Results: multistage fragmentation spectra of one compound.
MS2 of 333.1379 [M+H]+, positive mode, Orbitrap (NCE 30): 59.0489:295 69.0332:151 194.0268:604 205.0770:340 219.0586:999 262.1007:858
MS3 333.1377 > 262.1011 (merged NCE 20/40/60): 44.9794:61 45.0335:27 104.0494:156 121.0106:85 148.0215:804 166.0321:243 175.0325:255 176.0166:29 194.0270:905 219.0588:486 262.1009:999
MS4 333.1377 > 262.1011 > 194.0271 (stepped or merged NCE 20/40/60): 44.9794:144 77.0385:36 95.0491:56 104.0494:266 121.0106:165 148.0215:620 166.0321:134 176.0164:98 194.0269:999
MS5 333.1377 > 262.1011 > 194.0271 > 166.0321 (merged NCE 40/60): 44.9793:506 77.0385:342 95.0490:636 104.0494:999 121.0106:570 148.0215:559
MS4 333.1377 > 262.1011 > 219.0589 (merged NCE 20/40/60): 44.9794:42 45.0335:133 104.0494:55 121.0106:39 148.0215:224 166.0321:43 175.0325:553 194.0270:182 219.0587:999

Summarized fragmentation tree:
C16H21N4O2S+ -(C3H5NO)-> C13H16N3OS+ -(C2H5N)-> C11H11N2OS+
{"formula": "C16H20N4O2S", "smiles": "c1c(C)ccc2snc(C(=O)N3CCN(C(=O)NCC)CC3)c12"}
